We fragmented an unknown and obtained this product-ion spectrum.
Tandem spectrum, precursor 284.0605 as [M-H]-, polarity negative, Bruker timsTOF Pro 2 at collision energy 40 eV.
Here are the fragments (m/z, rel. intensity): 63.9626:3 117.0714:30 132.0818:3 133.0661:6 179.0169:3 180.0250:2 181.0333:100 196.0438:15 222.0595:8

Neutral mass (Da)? 285.0671. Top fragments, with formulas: 222.0595 C11H12NO2S-, 196.0438 C9H10NO2S-, 181.0333 C9H9O2S-, 179.0169 C9H7O2S-, 117.0714 C9H9-, 63.9626 O2S-. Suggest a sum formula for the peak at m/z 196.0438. C9H10NO2S-. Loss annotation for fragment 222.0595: CH2O3. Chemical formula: C12H15NO5S. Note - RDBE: 6. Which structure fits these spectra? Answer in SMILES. O=C(O)C(CO)NS(=O)(=O)c1ccc2c(c1)CCC2. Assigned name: 2-(2,3-dihydro-1H-indene-5-sulfonamido)-3-hydroxypropanoic acid.
